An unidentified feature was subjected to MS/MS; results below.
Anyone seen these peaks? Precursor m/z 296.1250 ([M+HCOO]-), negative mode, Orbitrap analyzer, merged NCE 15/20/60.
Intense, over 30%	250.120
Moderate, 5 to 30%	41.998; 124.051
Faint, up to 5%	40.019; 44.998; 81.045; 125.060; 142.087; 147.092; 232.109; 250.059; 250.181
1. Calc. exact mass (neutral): 251.1270
2. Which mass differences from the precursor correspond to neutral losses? CH2O2 (formic acid from the adduct) to 250.120
3. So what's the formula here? C12H17N3O3
4. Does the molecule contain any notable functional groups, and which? carboxylic acid, amide, pyrazole
5. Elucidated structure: Cc1cc(C(=O)NC2CCC(C(=O)O)CC2)n[nH]1
